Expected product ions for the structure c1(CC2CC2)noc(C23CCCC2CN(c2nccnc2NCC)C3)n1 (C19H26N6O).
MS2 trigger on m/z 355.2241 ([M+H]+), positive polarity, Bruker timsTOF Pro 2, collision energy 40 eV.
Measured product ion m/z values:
{peak_mz:81.070; relInt:0.188; ann:C6H9+ | peak_mz:124.087; relInt:0.180; ann:C6H10N3+ | peak_mz:137.082; relInt:0.178; ann:C6H9N4+ | peak_mz:149.083; relInt:0.504; ann:C7H9N4+ | peak_mz:151.098; relInt:0.293; ann:C7H11N4+ | peak_mz:231.161; relInt:1.000; ann:C13H19N4+ | peak_mz:259.156; relInt:0.198}
Collision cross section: 186.9
